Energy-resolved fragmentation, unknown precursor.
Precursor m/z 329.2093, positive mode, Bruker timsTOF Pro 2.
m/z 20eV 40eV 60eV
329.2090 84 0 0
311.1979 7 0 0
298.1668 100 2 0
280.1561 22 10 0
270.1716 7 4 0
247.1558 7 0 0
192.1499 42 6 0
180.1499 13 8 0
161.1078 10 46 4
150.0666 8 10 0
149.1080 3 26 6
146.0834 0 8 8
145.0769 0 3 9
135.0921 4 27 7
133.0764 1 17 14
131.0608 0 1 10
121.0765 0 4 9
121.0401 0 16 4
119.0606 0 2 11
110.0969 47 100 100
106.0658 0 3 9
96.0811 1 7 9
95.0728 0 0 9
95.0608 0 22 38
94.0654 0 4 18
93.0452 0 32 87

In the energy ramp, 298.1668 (C16H20N5O+) starts as the base peak and 110.0969 (C7H12N+) ends as it.
Q: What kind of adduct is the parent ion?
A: [M+H]+
Q: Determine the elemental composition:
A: C17H24N6O
Q: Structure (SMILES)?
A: Cc1ccnc(C(=O)NCC2CCCN(C)C2c2ccnn2C)n1
